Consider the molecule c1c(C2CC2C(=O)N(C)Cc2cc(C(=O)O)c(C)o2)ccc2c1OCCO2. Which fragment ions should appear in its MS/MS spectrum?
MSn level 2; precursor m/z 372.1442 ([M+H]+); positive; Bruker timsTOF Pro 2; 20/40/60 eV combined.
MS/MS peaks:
| m/z | rel. int. |
|---|---|
| 234.1127 | 9 |
| 203.0713 | 100 |
| 192.0669 | 21 |
| 185.0604 | 10 |
| 175.0760 | 22 |
| 139.0400 | 62 |
| 131.0498 | 10 |
| 121.0292 | 26 |
